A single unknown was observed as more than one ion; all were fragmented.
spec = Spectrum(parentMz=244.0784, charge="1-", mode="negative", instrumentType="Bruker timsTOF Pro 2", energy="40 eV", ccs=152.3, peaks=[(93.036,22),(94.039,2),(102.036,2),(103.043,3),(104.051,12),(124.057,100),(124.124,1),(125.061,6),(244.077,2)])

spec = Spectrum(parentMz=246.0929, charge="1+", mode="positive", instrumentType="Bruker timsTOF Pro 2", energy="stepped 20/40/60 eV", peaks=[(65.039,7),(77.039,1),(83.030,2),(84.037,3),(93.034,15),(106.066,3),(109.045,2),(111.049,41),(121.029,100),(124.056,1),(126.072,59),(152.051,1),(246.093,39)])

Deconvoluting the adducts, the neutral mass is 245.0857 from 244.0784 as [M-H]-, 245.0856 from 246.0929 as [M+H]+.
1. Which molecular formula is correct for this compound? C14H12FNO2
2. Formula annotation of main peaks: from the [M+H]+ precursor, 126.072 C7H9FN+; 121.029 C7H5O2+; 111.049 C6H6FN+; 65.039 C5H5+
3. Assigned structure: Cc1ccc(NC(=O)c2ccccc2O)cc1F
